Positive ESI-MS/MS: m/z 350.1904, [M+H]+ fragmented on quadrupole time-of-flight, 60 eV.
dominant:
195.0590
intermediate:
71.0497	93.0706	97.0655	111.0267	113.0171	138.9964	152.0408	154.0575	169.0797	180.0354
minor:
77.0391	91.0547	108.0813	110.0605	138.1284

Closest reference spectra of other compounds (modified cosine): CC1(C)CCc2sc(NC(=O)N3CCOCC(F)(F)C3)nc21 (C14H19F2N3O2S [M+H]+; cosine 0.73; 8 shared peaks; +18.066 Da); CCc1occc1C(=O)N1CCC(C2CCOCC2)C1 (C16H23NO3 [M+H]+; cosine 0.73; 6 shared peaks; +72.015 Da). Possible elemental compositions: C18H27N3O2S (+2.1 ppm), C17H29ClFNO3 (+3.2 ppm), C15H31N3O2S2 (-7.6 ppm); 39 CHNOPSFCl formulas within 10 ppm. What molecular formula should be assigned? C18H27N3O2S. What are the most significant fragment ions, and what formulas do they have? 195.0590 C9H11N2OS+; 180.0354 C8H8N2OS+; 169.0797 C8H13N2S+; 152.0408 C7H8N2S+; 138.9964 C5H3N2OS+. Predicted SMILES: c1(NC(=O)N2CC(C)(C)C2C2CCCO2)nc2c(s1)CCC2(C)C.
